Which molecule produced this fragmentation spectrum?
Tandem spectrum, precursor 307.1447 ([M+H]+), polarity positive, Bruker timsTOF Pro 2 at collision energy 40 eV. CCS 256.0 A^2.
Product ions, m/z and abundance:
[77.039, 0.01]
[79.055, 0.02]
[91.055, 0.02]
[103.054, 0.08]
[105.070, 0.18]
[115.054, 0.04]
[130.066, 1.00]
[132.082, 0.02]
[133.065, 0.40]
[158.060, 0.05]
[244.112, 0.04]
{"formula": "C19H18N2O2", "smiles": "O=C(Cc1c[nH]c2ccccc12)NC1c2ccccc2CC1O"}
